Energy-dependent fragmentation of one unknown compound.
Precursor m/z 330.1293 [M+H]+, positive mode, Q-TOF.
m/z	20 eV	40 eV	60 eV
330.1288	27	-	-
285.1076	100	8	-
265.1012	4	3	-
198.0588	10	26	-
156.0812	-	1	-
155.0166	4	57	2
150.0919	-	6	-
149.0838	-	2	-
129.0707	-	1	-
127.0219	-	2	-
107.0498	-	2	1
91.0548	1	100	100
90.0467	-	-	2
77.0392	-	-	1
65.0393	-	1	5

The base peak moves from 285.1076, C13H18FN2O2S+, at the lowest energy to 91.0548, C7H7+, at the highest.
Main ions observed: 285.1076 C13H18FN2O2S+, 198.0588 C9H12NO2S+, 155.0166 C7H7O2S+, 91.0548 C7H7+. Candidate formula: C14H20FN3O3S. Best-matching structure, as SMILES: CN(C)S(=O)(=O)c1cccc(CN2CC(F)CC2C(N)=O)c1.
